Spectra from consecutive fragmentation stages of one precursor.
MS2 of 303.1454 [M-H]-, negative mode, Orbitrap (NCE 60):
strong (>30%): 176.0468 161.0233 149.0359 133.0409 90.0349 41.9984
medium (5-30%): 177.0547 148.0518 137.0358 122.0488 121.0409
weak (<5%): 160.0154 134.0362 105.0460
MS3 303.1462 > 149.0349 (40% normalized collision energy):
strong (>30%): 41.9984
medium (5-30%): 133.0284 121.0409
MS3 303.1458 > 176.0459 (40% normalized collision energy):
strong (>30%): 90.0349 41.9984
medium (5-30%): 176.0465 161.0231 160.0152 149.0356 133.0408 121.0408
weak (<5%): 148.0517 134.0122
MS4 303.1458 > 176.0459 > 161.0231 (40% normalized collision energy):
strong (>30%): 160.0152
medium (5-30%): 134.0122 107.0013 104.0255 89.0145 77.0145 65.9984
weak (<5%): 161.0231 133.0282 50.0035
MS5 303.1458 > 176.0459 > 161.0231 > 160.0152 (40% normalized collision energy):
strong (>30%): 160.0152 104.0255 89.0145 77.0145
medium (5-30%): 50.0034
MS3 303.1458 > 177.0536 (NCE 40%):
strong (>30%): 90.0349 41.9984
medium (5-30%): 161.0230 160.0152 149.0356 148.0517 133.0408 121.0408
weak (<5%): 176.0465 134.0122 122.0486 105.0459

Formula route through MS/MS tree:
C15H19N4O3- -(C8H14N2O)-> C7H5N2O2-
C15H19N4O3- -(C7H13NO)-> C8H6N3O2- -(CH3)-> C7H3N3O2- -(H)-> C7H2N3O2-
C15H19N4O3- -(C7H12NO)-> C8H7N3O2-
{"formula": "C15H20N4O3", "smiles": "CC1CCN(C(=O)C(=O)N2CCc3c(nc[nH]c3=O)C2)CC1"}
